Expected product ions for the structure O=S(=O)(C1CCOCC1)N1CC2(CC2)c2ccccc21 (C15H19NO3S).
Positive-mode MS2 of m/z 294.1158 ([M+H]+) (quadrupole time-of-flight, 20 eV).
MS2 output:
#mz INTENSITY
117.0577 45
130.0656 9
144.0812 10
145.0889 100
146.0963 37
158.0968 15
164.0169 5
192.0482 21
230.1546 24
294.1164 9
